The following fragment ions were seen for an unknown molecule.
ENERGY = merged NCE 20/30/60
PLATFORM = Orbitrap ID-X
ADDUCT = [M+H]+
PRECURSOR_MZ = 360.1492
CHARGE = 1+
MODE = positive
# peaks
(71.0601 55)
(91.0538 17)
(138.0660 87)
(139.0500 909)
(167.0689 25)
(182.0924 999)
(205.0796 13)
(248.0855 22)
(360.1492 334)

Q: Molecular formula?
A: C17H21N5O2S
Q: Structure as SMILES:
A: COc1nn(C)cc1C(=O)NCCn1nc(C)c(-c2cccs2)c1C
